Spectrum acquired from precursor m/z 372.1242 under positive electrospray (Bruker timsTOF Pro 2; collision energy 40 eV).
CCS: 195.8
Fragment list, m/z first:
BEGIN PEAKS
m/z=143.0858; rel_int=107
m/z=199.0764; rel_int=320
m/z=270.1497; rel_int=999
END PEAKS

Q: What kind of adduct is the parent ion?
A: [M+Na]+
Q: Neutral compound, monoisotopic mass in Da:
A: 349.1348
Q: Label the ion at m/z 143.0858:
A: C11H11+
Q: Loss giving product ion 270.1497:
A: CH3NaO2S
Q: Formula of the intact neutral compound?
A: C18H23NO4S
Q: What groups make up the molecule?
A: amide, sulfone, benzene ring, furan
Q: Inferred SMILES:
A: CCc1ccc(-c2ccc(C(=O)N(C)C(C)CS(C)(=O)=O)o2)cc1
